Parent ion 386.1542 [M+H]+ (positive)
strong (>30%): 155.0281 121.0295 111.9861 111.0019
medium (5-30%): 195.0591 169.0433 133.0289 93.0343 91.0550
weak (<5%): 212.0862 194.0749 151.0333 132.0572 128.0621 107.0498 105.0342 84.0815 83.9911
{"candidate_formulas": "C20H23N3O3S (+2.4 ppm), C12H19N9O6 (+2.8 ppm), C21H16FN7 (+4.7 ppm); 103 CHNOPSFCl formulas within 10 ppm", "formula": "C20H23N3O3S", "groups": "amide; benzene ring; piperazine; thiazole", "smiles": "c1nc(C(=O)N2CCN(C(=O)c3ccccc3OCC3CC3)CC2C)cs1", "instrument": "Bruker timsTOF Pro 2", "collision_energy": "60 eV", "ccs": "189.8"}
